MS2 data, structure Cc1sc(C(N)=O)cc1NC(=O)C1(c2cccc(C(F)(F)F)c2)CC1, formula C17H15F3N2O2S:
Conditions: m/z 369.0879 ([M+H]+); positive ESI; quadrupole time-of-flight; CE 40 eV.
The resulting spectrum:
- Big peaks (over 30%): 185.058 [C10H8F3+] / 165.051 [C10H7F2+]
- Mid-size peaks (5 to 30%): 309.070 [C17H13N2O2S+] / 142.066 [C10H8N+] / 116.063 [C9H8+]
- Small peaks (up to 5%): 145.045 [C10H6F+] / 281.075 [C16H13N2OS+] / 183.042 [C10H6F3+] / 164.044 [C10H6F2+] / 115.055 [C9H7+] / 165.996 [C7H4NO2S+]
CCS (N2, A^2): 190.2
